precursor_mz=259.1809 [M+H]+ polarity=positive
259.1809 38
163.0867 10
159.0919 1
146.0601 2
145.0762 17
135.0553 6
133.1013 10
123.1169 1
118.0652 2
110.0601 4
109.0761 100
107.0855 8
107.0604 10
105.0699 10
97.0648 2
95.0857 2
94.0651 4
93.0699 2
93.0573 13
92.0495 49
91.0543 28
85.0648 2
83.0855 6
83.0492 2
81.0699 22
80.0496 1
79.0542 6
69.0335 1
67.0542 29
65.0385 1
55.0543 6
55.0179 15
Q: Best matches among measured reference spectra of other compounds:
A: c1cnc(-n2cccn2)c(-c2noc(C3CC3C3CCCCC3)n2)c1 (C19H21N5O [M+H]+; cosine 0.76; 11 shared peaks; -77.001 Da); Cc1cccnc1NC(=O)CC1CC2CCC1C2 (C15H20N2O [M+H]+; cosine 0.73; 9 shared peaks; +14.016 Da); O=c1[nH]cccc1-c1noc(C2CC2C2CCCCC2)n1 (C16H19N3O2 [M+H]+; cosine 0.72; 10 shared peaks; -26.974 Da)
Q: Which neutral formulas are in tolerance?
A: C16H22N2O (+1.6 ppm), C13H23FN2O2 (-2.8 ppm), C6H20F2N8O (+3.1 ppm), C14H27O2P (-4.8 ppm)
Q: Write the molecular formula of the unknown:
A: C16H22N2O
Q: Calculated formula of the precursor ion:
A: C16H23N2O+
Q: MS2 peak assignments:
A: 145.0762 C9H9N2+; 109.0761 C6H9N2+; 93.0573 C6H7N+; 92.0495 C6H6N+; 91.0543 C7H7+; 81.0699 C6H9+; 67.0542 C5H7+; 55.0179 C3H3O+
Q: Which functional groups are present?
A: amide, pyridine
Q: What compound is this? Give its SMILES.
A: O=C(NCc1cccnc1)C1CC1C1CCCCC1
Q: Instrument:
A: Orbitrap ID-X
Q: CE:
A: NCE 45
